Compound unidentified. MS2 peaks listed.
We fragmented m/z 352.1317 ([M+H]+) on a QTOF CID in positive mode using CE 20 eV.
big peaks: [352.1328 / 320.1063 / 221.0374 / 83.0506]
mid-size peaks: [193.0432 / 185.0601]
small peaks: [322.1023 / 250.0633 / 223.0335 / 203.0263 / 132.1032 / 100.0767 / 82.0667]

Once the [M+H]+ adduct is accounted for, M = 352.1317 - 1.0073 = 351.1244 Da.
10 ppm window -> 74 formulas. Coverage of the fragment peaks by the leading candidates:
C18H22ClNO4 +2.0 ppm, 78%
C17H22NO5P +2.5 ppm, 75%
C16H18FN3O5 +3.9 ppm, 78%
C13H23Cl2N5O2 +4.4 ppm, 76%
C12H23ClN5O3P +4.9 ppm, 77%
Coverage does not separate C18H22ClNO4 from C16H18FN3O5; the formula is C18H22ClNO4 (+2.0 ppm, RDBE 8).
Annotated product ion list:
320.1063 C17H19ClNO3+, loss of methanol (CH4O)
221.0374 C12H10ClO2+, loss of C6H13NO2
193.0432 C11H10ClO+, loss of C7H13NO3
185.0601 C12H9O2+, loss of C6H14ClNO2
83.0506 C5H7O+, loss of C13H16ClNO3
Verdict: COC1(CNC(=O)C2CC23CCOc2ccc(Cl)cc23)CCOC1 (formula C18H22ClNO4).
Stereochemical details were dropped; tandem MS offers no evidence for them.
